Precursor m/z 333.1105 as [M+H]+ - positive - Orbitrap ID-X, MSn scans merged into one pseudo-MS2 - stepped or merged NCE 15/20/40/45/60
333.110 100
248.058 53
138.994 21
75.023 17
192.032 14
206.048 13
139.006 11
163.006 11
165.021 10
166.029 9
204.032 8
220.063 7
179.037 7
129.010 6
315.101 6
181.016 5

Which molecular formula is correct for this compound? C16H17ClN4O2. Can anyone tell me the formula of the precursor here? C16H18ClN4O2+. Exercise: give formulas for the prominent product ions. 248.058 C12H11ClN3O+, 206.048 C10H9ClN3+, 192.032 C9H7ClN3+, 165.021 C8H6ClN2+, 163.006 C8H4ClN2+. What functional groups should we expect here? amide; benzene ring; morpholine; aryl chloride. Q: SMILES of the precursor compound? O=C(NC1CC1)C1CN(c2cnc3cc(Cl)ccc3n2)CCO1.
